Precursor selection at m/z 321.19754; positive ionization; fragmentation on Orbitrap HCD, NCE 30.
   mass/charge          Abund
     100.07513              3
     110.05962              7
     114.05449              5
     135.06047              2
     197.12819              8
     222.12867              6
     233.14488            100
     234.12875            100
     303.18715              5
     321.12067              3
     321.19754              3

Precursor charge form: [M+H]+. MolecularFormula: C18H25FN2O2. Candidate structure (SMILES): CC(C)C(=O)NCC(Cc1cccc(F)c1)N1CCCCC1=O.
